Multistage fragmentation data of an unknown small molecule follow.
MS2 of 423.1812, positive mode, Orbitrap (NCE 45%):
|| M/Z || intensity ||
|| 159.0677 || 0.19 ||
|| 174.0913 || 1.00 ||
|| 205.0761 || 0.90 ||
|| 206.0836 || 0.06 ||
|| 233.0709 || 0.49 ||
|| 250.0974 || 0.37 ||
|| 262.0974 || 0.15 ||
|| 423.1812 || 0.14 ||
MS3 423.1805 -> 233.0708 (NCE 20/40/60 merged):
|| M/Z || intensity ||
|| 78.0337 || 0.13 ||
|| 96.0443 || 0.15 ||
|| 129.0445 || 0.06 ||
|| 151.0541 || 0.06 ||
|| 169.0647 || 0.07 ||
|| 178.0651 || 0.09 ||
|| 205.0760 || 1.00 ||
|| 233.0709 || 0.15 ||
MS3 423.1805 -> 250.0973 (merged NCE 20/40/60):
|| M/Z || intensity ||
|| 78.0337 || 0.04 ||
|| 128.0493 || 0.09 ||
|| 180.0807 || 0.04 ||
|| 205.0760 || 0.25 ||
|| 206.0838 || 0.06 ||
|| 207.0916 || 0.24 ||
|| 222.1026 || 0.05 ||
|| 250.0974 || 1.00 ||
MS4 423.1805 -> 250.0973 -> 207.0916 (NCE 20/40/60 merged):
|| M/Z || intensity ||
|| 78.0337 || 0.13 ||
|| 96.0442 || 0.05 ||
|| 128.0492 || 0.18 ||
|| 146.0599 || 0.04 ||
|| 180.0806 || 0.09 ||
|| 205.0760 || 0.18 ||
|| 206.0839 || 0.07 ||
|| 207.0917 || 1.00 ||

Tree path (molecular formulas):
C26H23N4O2+ -(C11H14N2O)-> C15H9N2O+
C26H23N4O2+ -(C11H11NO)-> C15H12N3O+ -(CHNO)-> C14H11N2+
{"adduct": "[M+H]+", "formula": "C26H22N4O2", "name": "N-[2-(5-METHOXY-1H-INDOL-3-YL)ETHYL]-2-(PYRIDIN-2-YL)QUINOLINE-4-CARBOXAMIDE", "smiles": "COc1ccc2[nH]cc(CCNC(=O)c3cc(-c4ccccn4)nc4ccccc34)c2c1"}
